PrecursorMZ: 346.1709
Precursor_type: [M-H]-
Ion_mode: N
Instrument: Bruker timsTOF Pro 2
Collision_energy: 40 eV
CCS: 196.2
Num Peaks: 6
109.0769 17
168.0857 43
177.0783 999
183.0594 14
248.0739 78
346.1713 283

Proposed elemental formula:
C17H25N5OS
Major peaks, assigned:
248.0739 C11H12N4OS-
What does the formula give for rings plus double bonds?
8
Groups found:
amide, tertiary amine, pyrazole, thiazole
State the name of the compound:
N-{4-[(azepan-1-yl)methyl]-1,3-thiazol-2-yl}-3-ethyl-1-methyl-1H-pyrazole-5-carboxamide
Canonical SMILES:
c1(NC(=O)c2cc(CC)nn2C)nc(CN2CCCCCC2)cs1
